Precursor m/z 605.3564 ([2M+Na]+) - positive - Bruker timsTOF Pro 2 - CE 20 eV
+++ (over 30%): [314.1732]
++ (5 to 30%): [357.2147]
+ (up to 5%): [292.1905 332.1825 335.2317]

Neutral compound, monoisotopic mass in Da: 291.1834. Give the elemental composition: C17H25NO3. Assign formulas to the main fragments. 314.1732 C17H25NNaO3+.
